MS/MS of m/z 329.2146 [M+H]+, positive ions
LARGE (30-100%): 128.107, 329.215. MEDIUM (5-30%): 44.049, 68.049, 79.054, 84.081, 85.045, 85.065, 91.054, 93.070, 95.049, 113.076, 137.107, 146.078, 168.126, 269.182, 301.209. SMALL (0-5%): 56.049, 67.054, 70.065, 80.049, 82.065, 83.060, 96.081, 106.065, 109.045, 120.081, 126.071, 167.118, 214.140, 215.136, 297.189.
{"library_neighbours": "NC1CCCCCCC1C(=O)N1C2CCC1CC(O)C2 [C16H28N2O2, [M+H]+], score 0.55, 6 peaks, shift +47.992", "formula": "C16H26F2N4O", "fragments": "128.107 C7H14NO+; 113.076 C7H10F+; 93.070 C7H9+; 91.054 C7H7+; 85.045 C5H6F+; 79.054 C6H7+; 68.049 C4H6N+; 44.049 C2H6N+", "groups": "methoxy; tertiary amine; piperidine", "smiles": "COC1CCN(Cc2cn(CCC3CCCC3(F)F)nn2)CC1", "instrument": "Orbitrap ID-X, MSn scans merged into one pseudo-MS2", "collision_energy": "merged NCE 20/30/40/45/60"}
